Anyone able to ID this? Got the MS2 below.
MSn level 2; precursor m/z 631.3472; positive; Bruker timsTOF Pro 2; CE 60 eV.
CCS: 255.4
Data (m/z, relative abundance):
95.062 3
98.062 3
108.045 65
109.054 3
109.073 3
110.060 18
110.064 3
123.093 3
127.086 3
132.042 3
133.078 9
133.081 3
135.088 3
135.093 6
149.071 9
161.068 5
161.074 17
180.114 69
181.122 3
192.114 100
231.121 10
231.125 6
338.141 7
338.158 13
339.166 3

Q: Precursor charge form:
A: [2M+H]+
Q: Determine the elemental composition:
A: C16H21N5O2
Q: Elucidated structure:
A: Cc1cc[nH]c1C(=O)NCC1CC(=O)N(C)C1c1cnn(C)c1
